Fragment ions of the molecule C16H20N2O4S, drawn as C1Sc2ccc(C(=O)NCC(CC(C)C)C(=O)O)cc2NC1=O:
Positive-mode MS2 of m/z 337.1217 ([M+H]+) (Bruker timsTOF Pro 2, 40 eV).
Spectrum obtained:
above 30% of base peak: m/z 192.012 [C9H6NO2S+]
5-30%: m/z 164.017 [C8H6NOS+] 122.007 [C6H4NS+]
Collision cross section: 184.8
